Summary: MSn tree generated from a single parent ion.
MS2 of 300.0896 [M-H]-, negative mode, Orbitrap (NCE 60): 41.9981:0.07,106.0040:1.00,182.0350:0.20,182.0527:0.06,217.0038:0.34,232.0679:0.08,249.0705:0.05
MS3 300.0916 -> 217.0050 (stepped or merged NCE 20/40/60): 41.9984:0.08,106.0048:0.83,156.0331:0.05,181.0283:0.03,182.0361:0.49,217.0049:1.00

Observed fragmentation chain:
C16H15ClN3O- -(C6H11)-> C10H4ClN3O-
- Molecular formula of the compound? C16H16ClN3O
- Can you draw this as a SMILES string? N#Cc1nc(-c2ccccc2Cl)oc1NC1CCCCC1
